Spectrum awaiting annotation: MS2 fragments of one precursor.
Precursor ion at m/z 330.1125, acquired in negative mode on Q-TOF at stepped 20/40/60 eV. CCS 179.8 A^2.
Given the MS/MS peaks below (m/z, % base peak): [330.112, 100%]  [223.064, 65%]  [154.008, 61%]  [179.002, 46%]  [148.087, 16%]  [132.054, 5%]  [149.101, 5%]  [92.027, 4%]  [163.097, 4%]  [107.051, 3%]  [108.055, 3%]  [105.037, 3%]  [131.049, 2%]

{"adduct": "[M-H]-", "formula": "C16H18ClN5O", "smiles": "CC(C)N(Cc1c[nH]cn1)Cc1nnc(-c2ccccc2Cl)o1"}
